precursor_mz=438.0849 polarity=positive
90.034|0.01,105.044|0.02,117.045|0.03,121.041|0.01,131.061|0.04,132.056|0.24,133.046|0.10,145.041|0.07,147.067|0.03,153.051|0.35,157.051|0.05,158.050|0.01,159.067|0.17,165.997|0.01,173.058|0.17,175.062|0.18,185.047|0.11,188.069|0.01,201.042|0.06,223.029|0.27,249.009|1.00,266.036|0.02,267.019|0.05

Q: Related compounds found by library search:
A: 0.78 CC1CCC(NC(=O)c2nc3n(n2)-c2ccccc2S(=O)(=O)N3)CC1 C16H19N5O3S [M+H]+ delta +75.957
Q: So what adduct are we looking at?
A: [M+H]+
Q: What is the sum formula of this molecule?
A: C18H14F3N5O3S
Q: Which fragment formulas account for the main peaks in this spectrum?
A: 173.058 C9H8F3+, 157.051 C8H5N4+, 153.051 C9H7F2+
Q: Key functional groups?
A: amide; sulfonamide; benzene ring; trifluoromethyl
Q: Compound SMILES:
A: O=C(NCCc1ccc(C(F)(F)F)cc1)c1nc2n(n1)-c1ccccc1S(=O)(=O)N2
Q: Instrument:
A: Bruker timsTOF Pro 2
Q: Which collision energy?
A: 40 eV
Q: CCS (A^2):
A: 196.8
